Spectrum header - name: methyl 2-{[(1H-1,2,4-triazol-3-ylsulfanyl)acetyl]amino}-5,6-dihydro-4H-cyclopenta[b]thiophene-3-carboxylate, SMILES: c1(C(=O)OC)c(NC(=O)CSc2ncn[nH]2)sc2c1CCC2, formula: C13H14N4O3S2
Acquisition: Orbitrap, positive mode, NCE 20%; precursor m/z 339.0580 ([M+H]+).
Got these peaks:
above 30% of base peak | 307.032
5-30% | 142.007 166.032 198.058 206.027 289.021 339.058
below 5% | 114.012
